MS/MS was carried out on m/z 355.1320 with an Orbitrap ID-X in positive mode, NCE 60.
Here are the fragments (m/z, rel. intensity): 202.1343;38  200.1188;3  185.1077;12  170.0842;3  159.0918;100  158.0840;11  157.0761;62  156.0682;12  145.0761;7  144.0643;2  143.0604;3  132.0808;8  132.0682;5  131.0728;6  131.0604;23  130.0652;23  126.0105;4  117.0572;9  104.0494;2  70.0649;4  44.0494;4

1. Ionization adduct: [M+H]+
2. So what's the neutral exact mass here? 354.1247
3. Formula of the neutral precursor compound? C19H19ClN4O
4. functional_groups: aniline nitrogen; urea; benzene ring; indole; piperazine; aryl chloride
5. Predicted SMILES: O=C(Nc1ccc(Cl)cc1)N1CCN(c2cccc3[nH]ccc23)CC1
